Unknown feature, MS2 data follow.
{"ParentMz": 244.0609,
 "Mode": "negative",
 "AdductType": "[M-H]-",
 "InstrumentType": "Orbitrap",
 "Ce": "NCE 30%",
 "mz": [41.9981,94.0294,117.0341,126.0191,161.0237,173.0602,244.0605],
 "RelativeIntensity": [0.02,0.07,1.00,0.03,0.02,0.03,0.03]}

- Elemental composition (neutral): C13H11NO4
- Which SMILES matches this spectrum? O=C(O)C1(NC(=O)c2cc3ccccc3o2)CC1
